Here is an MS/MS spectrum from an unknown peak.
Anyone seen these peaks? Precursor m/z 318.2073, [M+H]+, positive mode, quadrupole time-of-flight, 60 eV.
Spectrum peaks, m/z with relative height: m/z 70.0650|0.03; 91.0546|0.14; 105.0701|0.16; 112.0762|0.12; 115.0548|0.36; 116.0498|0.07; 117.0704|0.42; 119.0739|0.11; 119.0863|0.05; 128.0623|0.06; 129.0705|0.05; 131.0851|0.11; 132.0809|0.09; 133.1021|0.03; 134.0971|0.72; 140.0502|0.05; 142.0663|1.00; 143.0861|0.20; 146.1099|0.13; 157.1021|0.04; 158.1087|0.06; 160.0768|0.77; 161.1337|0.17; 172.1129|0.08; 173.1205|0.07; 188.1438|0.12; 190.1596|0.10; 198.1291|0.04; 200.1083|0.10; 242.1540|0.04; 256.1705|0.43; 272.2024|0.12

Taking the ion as [M+H]+, the neutral mass is 318.2073 - 1.0073 = 317.2000 Da.
At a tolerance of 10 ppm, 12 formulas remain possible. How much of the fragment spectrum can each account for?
C19H27NO3 +2.9 ppm, 99%
C17H24FN5 -4.9 ppm, 84%
C13H28N5O2P +6.2 ppm, 42%
C12H24FN7O2 +7.8 ppm, 46%
C14H25F2N5O -8.5 ppm, 41%
Under C19H27NO3, m/z 160.0768 reads as C10H10NO+; under C17H24FN5 it has no valid formula.
C19H27NO3 explains the most fragment signal, so it is taken as the formula (+2.9 ppm, 7 rings plus double bonds).
Fragments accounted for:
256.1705 C17H22NO+, loss of C2H6O2
160.0768 C10H10NO+, loss of C9H18O2
143.0861 C11H11+, loss of C8H17NO3
142.0663 C10H8N+, loss of C9H20O3
134.0971 C9H12N+, loss of C10H16O3
117.0704 C9H9+, loss of C10H19NO3
115.0548 C9H7+, loss of C10H21NO3
The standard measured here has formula C19H27NO3 and structure CC(CC(=O)O)CC(=O)N1CCc2ccc(C(C)(C)C)cc2C1.
